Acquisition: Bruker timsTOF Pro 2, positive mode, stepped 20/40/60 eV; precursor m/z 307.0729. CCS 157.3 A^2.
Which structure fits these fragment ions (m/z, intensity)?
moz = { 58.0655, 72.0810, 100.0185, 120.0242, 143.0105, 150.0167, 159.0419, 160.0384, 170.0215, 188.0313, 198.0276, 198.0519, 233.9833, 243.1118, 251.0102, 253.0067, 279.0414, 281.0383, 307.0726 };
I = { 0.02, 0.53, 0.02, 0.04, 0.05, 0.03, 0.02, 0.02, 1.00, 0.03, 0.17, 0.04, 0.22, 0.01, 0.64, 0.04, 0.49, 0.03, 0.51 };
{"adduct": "[M+H]+", "formula": "C12H13F3N2O2S", "smiles": "CCN(CC)S(=O)(=O)c1ccc(C(F)(F)F)cc1C#N"}
